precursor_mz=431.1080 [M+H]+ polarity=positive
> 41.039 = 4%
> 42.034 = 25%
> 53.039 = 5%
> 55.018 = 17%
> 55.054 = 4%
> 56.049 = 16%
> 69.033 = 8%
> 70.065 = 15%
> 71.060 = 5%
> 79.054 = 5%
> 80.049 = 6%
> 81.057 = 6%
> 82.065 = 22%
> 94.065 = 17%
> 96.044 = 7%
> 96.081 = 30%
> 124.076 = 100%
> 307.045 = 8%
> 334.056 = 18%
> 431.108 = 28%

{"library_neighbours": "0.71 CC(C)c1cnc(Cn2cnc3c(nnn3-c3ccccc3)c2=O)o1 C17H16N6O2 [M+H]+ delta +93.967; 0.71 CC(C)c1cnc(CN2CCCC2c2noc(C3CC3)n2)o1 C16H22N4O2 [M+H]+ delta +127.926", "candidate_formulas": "C16H22F4N2O3S2 (-0.2 ppm), C21H17ClF2N4O2 (-0.2 ppm), C25H14N6S (+1.5 ppm), C14H14ClF3N10O (+3.4 ppm), C19H22ClF2N2O3P (-4.0 ppm); 146 CHNOPSFCl formulas within 5 ppm", "formula": "C21H17ClF2N4O2", "fragments": "334.056 C16H11ClF2N3O+, 124.076 C7H10NO+, 96.081 C6H10N+, 82.065 C5H8N+, 42.034 C2H4N+", "rdbe": "14", "smiles": "C=CC(=O)N1CCN(c2ncnc3c(F)c(-c4c(O)cccc4F)c(Cl)cc23)CC1", "instrument": "Orbitrap ID-X, MSn scans merged into one pseudo-MS2", "collision_energy": "stepped or merged NCE 20/40/45/60"}
